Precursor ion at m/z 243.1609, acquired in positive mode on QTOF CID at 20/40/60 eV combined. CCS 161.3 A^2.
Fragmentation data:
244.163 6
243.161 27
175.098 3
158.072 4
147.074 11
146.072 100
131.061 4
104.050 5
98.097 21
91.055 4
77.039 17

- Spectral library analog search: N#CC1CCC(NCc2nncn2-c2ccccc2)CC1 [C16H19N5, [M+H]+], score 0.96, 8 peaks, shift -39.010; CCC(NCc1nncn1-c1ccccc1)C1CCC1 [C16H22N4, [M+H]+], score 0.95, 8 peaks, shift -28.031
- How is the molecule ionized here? [M+H-CH3OH]+
- Neutral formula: C15H22N4O
- Identify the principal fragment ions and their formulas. 175.098 C9H11N4+, 158.072 C9H8N3+, 146.072 C8H8N3+, 98.097 C6H12N+, 77.039 C6H5+
- What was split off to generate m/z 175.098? C5H8
- Diagnostic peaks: 77.039 = phenyl
- In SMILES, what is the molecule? CCC(C)(CNCc1nncn1-c1ccccc1)OC
